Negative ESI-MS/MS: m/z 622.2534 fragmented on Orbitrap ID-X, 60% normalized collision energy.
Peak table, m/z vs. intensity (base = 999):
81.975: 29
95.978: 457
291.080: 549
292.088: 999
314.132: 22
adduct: [M-H]-
formula: C32H41N5O4S2
rdbe: 15
class: Toluenes
smiles: COc1cc(C)c(Sc2cnc(NC(=O)c3ccc(CNC(C)C(C)(C)C)cc3)s2)cc1C(=O)N1CCN(C(C)=O)CC1
